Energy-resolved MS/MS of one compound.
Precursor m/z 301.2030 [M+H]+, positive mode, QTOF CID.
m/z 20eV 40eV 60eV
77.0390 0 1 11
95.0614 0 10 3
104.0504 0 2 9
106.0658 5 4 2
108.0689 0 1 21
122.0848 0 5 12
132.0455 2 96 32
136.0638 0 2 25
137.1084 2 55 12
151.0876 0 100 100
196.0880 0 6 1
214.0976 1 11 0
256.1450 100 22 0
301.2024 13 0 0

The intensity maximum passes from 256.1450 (C15H18N3O+) at low energy to 151.0876 (C8H11N2O+) at high energy.
{"fragments": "256.1450 C15H18N3O+, 214.0976 C12H12N3O+, 151.0876 C8H11N2O+, 137.1084 C8H13N2+, 136.0638 C7H8N2O+, 132.0455 C8H6NO+, 122.0848 C7H10N2+, 108.0689 C6H8N2+", "formula": "C17H24N4O", "smiles": "CCNCc1ccccc1NC(=O)c1cc(C(C)C)n(C)n1", "name": "N-{2-[(ethylamino)methyl]phenyl}-1-methyl-5-(propan-2-yl)-1H-pyrazole-3-carboxamide"}
